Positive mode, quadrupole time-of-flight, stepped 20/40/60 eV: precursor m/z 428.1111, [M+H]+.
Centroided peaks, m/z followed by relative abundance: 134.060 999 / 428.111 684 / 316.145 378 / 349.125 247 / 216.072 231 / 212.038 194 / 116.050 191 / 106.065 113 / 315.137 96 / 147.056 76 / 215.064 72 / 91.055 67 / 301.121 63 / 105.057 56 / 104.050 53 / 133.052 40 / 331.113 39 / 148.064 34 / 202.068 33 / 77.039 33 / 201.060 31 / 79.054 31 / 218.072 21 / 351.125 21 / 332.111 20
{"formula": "C21H21N3O3S2", "name": "N-[4-(2,3-dihydro-1H-inden-5-yl)-1,3-thiazol-2-yl]-2-(N-methylmethanesulfonamido)benzamide", "smiles": "CN(c1ccccc1C(=O)Nc1nc(-c2ccc3c(c2)CCC3)cs1)S(C)(=O)=O"}
